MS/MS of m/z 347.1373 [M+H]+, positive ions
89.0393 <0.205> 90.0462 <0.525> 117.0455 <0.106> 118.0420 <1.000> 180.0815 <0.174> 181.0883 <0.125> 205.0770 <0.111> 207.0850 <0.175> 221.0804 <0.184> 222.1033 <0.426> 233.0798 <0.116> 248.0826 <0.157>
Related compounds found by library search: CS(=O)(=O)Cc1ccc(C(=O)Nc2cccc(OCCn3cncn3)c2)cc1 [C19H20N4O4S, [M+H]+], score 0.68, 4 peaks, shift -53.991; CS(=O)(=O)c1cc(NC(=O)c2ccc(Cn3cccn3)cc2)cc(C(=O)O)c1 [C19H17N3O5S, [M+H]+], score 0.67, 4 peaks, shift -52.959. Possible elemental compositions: C10H20F2N4O7 (+0.1 ppm), C14H23FN4OS2 (+0.8 ppm), C17H14N8O (+2.8 ppm), C12H20FN6O3P (-5.3 ppm); 75 CHNOPSFCl formulas within 10 ppm. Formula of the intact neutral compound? C17H14N8O. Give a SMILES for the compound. c1(-n2cnnn2)cccc(NC(=O)c2ccc(Cn3cncn3)cc2)c1. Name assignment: N-[3-(1H-1,2,3,4-tetrazol-1-yl)phenyl]-4-[(1H-1,2,4-triazol-1-yl)methyl]benzamide. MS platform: Bruker timsTOF Pro 2. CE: 40 eV. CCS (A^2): 175.8.
